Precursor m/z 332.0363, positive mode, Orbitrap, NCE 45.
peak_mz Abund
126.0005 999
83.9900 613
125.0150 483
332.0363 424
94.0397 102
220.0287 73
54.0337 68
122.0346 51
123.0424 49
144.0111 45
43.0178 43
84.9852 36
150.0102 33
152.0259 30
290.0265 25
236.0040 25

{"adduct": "[M+H]+", "candidate_formulas": "C16H7F2NO5 (-0.6 ppm), C14H10ClN5OS (-1.3 ppm), C19H9NO3S (-3.9 ppm); 45 CHNOPSFCl formulas within 5 ppm", "formula": "C14H10ClN5OS", "fragments": "220.0287 C8H6N5OS+; 125.0150 C7H6Cl+; 54.0337 C3H4N+", "smiles": "Cc1cc(-c2nn3c(Cc4ccc(Cl)cc4)nnc3s2)no1"}
